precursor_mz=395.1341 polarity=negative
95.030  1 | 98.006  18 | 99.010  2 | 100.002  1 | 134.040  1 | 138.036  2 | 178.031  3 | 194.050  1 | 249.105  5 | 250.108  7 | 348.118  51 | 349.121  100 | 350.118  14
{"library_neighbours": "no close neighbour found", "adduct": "[M-H]-", "candidate_formulas": "C18H19F3N4O3 (+1.1 ppm), C15H26ClF5N2S (-2.9 ppm), C13H26ClN6O4P (-7.0 ppm); 142 CHNOPSFCl formulas within 10 ppm", "formula": "C18H19F3N4O3", "fragments": "348.118 C17H16F2N3O3-", "name": "N-benzyl-3-({[4-methoxy-6-(trifluoromethyl)pyridin-3-yl]carbamoyl}amino)propanamide", "smiles": "COc1cc(C(F)(F)F)ncc1NC(=O)NCCC(=O)NCc1ccccc1", "instrument": "Bruker timsTOF Pro 2", "collision_energy": "20/40/60 eV combined", "ccs": "193.7"}
